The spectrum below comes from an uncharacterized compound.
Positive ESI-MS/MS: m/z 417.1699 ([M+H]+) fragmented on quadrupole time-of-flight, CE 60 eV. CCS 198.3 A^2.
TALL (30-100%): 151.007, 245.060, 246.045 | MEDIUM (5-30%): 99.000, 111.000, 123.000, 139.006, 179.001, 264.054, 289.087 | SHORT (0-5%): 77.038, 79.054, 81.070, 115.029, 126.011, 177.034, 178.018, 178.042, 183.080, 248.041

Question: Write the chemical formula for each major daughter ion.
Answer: 246.045 C12H9ClN3O+, 111.000 C6H4Cl+
Question: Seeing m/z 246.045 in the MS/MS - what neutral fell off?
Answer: C9H17NO2
Question: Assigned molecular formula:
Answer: C21H25ClN4O3
Question: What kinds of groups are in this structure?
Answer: amide; benzene ring; aryl chloride
Question: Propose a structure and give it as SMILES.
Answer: O=C(c1nc(C2CC2)n(-c2ccccc2Cl)n1)N1CCOCC2(CCOCC2)C1
Question: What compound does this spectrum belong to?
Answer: 11-[1-(2-chlorophenyl)-5-cyclopropyl-1H-1,2,4-triazole-3-carbonyl]-3,8-dioxa-11-azaspiro[5.6]dodecane
